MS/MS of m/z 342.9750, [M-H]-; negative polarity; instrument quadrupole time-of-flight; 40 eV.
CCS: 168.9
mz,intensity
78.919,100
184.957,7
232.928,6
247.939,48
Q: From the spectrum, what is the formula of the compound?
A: C12H13BrN2O3S
Q: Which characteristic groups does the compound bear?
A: sulfonamide, benzene ring, aryl bromide
Q: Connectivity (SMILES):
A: Cc1cc(Br)cc(S(=O)(=O)NCc2cc(C)no2)c1
